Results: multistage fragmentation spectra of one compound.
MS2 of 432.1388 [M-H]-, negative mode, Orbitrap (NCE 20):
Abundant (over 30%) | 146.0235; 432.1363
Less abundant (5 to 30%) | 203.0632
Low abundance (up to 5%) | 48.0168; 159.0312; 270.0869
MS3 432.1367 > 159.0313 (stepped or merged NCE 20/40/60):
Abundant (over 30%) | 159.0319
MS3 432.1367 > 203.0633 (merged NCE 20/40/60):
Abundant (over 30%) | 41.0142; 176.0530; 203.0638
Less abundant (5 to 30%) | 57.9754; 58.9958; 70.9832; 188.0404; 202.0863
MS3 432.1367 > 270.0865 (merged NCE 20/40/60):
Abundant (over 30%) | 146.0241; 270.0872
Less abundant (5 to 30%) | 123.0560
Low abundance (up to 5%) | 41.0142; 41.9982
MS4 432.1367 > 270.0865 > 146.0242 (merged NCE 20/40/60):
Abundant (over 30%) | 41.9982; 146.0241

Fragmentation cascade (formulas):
C24H22N3O3S- -(C15H17N2OS)-> C9H5NO2-
C24H22N3O3S- -(C13H11NO3)-> C11H11N2S-
formula: C24H23N3O3S
smiles: Cc1ccc(-c2nc(NC(=O)C(C(C)C)N3C(=O)c4ccccc4C3=O)sc2C)cc1
